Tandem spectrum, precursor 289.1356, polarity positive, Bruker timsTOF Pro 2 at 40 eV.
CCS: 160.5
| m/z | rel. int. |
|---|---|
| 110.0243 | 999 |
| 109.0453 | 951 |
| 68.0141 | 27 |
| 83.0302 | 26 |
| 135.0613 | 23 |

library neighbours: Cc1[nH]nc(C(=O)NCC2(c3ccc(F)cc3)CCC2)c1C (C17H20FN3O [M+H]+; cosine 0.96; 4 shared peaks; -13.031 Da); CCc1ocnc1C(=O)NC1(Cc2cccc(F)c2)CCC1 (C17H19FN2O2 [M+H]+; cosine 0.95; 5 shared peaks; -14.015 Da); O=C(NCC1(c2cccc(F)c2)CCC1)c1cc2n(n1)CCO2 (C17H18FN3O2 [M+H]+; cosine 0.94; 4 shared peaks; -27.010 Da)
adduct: [M+H]+
neutral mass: 288.1274
formula: C16H17FN2O2
groups: amide, benzene ring, aryl fluoride
smiles: Cc1ocnc1C(=O)NC1CCC(c2cccc(F)c2)C1
